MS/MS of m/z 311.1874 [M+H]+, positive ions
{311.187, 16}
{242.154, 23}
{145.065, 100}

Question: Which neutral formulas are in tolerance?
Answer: C15H23FN4O2 (-1.2 ppm), C18H22N4O (+2.5 ppm), C12H24F2N4O3 (-4.9 ppm); 23 CHNOPSFCl formulas within 10 ppm
Question: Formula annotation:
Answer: C18H22N4O
Question: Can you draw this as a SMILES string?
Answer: n1cn(CC2CCN(C(=O)c3cccc(C4CC4)c3)CC2)cn1
Question: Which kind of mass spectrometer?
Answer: Bruker timsTOF Pro 2
Question: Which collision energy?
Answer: 20 eV
Question: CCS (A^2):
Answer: 180.7
